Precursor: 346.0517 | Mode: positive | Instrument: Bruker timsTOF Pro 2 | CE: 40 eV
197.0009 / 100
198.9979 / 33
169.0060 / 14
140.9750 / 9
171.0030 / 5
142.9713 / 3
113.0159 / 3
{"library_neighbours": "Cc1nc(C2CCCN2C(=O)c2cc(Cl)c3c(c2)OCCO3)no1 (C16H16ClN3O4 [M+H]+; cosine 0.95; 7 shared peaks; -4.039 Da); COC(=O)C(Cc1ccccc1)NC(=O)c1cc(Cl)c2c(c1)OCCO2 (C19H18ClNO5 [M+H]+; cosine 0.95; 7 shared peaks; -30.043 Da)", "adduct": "[M+H]+", "neutral_mass": "345.0438", "candidate_formulas": "C14H16ClNO5S (+1.9 ppm), C14H10F3NO6 (-4.6 ppm), C18H8ClN5O (+7.8 ppm); 111 CHNOPSFCl formulas within 10 ppm", "formula": "C14H16ClNO5S", "fragments": "197.0009 C9H6ClO3+, 169.0060 C8H6ClO2+, 140.9750 C6H2ClO2+", "groups": "amide, sulfone, benzene ring, aryl chloride", "smiles": "O=C(NCC1CCS(=O)(=O)C1)c1cc(Cl)c2c(c1)OCCO2"}
